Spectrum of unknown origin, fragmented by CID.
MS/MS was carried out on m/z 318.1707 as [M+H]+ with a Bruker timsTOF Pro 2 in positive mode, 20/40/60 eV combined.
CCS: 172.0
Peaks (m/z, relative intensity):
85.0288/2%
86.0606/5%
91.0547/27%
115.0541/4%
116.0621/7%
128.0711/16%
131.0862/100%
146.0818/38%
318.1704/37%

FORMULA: C18H23NO4
SMILES: O=C(O)CC1CN(C(=O)CC2CCCc3ccccc32)CCO1
NAME: 2-{4-[2-(1,2,3,4-tetrahydronaphthalen-1-yl)acetyl]morpholin-2-yl}acetic acid
